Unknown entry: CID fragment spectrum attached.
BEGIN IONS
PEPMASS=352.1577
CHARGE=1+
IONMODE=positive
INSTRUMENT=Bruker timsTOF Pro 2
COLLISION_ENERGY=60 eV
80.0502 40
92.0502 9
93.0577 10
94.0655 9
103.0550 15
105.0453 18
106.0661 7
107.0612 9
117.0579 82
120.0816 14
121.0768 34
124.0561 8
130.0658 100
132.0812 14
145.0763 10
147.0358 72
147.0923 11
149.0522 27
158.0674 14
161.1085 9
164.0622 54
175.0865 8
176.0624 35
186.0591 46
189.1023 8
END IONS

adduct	[M+H]+
precursor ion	C19H19FN5O+
formula	C19H18FN5O
smiles	CN1C(=O)CC(CNc2ncnc3cccc(F)c23)C1c1ccncc1
